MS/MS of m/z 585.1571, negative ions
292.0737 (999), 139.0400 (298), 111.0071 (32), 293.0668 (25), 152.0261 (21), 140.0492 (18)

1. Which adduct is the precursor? [2M-H]-
2. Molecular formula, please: C15H16ClNO3
3. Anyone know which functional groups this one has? carboxylic acid; amide; benzene ring; aryl chloride
4. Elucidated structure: O=C(CC1(C(=O)O)CCC1)N1CCc2ccc(Cl)cc21
5. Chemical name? 1-[2-(6-chloro-2,3-dihydro-1H-indol-1-yl)-2-oxoethyl]cyclobutane-1-carboxylic acid
6. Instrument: Bruker timsTOF Pro 2
7. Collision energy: 20 eV
8. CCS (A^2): 227.5
